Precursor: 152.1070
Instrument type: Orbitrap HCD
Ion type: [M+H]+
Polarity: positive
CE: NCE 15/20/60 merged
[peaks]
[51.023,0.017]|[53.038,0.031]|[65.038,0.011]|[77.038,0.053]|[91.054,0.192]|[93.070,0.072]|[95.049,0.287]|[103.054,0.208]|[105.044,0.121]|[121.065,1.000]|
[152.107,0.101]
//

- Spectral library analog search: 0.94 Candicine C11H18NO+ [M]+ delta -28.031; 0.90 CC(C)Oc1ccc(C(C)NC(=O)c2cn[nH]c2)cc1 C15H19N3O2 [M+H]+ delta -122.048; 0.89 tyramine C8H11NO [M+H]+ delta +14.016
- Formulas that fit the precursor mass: C9H13NO (+0.1 ppm)
- Proposed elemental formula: C9H13NO
- Major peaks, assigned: 121.065 C8H9O+; 103.054 C8H7+; 95.049 C6H7O+; 93.070 C7H9+; 91.054 C7H7+
- What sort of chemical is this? Benzenoids > Benzene and substituted derivatives
- Metabolite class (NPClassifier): Alkaloids / Tyrosine alkaloids / Phenylethylamines
- Inferred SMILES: CNCCc1ccc(O)cc1
- Compound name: N-Methyltyramine
- Where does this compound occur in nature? Hordeum vulgare, Vachellia rigidula and 20 more
